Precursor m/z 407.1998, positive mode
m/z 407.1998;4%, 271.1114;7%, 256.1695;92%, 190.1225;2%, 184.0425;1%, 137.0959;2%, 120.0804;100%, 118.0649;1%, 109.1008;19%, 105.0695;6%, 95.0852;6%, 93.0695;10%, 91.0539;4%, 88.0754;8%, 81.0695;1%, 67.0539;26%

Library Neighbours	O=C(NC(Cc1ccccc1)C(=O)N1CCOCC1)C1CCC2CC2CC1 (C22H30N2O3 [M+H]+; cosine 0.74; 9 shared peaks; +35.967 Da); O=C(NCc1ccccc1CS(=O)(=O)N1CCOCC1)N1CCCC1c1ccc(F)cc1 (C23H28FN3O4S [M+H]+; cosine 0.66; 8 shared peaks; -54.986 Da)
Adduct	[M+H]+
Candidate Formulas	C24H27ClN4 (+0.2 ppm), C21H30N2O4S (-0.3 ppm), C16H30F4N2O3S (+2.9 ppm); 63 CHNOPSFCl formulas within 5 ppm
Formula	C21H30N2O4S
Precursor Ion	C21H31N2O4S+
Fragments	256.1695 C17H22NO+; 120.0804 C8H10N+; 109.1008 C8H13+; 93.0695 C7H9+; 67.0539 C5H7+
Smiles	O=C(CC1CC2CCC1C2)NCc1ccccc1CS(=O)(=O)N1CCOCC1
Instrument	Orbitrap ID-X
Collision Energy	merged NCE 20/30/60
